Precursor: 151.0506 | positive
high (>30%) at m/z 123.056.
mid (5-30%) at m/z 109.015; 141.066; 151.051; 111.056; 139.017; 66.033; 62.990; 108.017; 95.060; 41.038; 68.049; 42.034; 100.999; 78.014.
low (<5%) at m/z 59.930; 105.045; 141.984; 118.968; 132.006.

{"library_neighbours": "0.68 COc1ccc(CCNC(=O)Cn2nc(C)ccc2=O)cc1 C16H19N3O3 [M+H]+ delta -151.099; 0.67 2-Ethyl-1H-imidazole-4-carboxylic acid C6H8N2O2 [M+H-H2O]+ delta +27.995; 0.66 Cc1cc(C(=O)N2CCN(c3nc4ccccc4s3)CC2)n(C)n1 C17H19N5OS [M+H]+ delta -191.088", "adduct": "[M+H-H2O]+", "neutral_mass": "168.0535", "formula": "C7H8N2O3", "fragments": "123.056 C6H7N2O+; 111.056 C5H7N2O+; 105.045 C6H5N2+; 95.060 C5H7N2+", "neutral_losses": "CO (carbon monoxide) to 123.056; CH2O2 (formic acid (or H2O + CO)) to 105.045", "smiles": "Cc1ccc(=O)n(CC(=O)O)n1", "instrument": "Orbitrap ID-X", "collision_energy": "merged NCE 15/20/60"}
